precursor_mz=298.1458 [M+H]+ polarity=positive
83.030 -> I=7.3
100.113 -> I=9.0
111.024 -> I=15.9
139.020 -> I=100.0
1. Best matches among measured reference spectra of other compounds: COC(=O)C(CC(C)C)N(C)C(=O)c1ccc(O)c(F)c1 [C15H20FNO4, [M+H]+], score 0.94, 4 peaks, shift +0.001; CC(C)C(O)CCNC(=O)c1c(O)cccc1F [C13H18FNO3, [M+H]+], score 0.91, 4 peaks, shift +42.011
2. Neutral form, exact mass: 297.1376
3. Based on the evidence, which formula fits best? C15H20FNO4
4. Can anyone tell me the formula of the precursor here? C15H21FNO4+
5. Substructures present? ester, amide, phenol, methoxy, benzene ring, aryl fluoride
6. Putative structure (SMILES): CCC(C)CC(NC(=O)c1ccc(O)c(F)c1)C(=O)OC
7. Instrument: Bruker timsTOF Pro 2
8. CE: 40 eV
9. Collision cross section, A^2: 169.4
